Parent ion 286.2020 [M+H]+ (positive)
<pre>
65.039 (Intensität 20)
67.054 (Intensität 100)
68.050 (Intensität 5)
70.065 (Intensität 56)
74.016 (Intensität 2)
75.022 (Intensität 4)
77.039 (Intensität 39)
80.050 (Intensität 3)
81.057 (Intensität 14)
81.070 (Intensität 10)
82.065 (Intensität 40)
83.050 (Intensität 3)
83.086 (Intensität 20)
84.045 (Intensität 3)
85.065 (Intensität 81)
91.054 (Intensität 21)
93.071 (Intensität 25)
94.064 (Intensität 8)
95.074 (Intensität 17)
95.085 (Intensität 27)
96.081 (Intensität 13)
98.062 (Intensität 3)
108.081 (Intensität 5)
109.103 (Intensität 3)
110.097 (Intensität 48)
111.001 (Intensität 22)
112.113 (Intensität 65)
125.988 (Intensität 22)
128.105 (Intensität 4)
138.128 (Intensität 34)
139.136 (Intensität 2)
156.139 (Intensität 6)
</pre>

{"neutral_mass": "285.1940", "formula": "C15H27NO4", "smiles": "CCC1(O)CCN(C(=O)C(C)OCC2CCCO2)CC1", "instrument": "Bruker timsTOF Pro 2", "collision_energy": "60 eV", "ccs": "167.3"}
